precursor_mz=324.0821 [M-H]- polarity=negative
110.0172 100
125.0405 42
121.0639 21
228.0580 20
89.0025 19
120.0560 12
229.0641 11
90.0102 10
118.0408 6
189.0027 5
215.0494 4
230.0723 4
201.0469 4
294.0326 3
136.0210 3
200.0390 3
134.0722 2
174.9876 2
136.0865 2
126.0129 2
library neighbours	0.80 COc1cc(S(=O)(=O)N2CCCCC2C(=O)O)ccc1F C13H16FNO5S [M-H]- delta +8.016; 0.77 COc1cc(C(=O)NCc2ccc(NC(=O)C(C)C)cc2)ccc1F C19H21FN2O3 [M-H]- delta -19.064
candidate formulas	C14H16FN3O3S (-0.8 ppm), C12H13F2N7S (-8.4 ppm), C13H19Cl2F2N3 (-9.3 ppm); 65 CHNOPSFCl formulas within 10 ppm
formula	C14H16FN3O3S
precursor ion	C14H15FN3O3S-
fragments	189.0027 C7H6FO3S-; 125.0405 C7H6FO-; 120.0560 C6H6N3-; 118.0408 C6H4N3-; 89.0025 C6HO-
smiles	N(C)(C)c1ccc(NS(=O)(=O)c2ccc(F)c(OC)c2)cn1
instrument	Bruker timsTOF Pro 2
collision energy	60 eV
ccs	185.9
